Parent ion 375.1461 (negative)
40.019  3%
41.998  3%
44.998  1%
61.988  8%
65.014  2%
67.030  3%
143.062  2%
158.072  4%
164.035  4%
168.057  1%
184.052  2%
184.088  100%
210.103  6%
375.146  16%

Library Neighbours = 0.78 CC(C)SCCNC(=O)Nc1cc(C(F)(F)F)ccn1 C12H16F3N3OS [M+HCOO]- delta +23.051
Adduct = [M-H]-
Neutral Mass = 376.1535
Candidate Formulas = C21H20N4O3 (-0.4 ppm), C17H24F3N2O2P (+1.7 ppm), C15H31Cl2FN2OS (+4.1 ppm); 52 CHNOPSFCl formulas within 5 ppm
Formula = C21H20N4O3
Fragments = 210.103 C13H12N3-, 184.088 C11H10N3-, 158.072 C9H8N3-
Rdbe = 14
Smiles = c1ccc(-c2cc(N3CCN(C(=O)c4ccc5c(c4)OCO5)CC3)n[nH]2)cc1
Instrument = Orbitrap ID-X, MSn scans merged into one pseudo-MS2
Collision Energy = merged NCE 20/40/45/60
